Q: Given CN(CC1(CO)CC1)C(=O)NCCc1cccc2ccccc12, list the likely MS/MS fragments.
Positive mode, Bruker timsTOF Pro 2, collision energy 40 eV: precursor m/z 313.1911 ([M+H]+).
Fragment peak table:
70.0661 7 C4H8N+
81.0581 2 C5H7N+
83.0734 4 C5H9N+
96.0816 6 C6H10N+
98.0973 77 C6H12N+
116.1074 3 C6H14NO+
124.0766 3 C7H10NO+
129.0707 4 C10H9+
153.0706 10 C12H9+
154.0776 5 C12H10+
155.0863 100 C12H11+
CCS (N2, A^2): 169.1
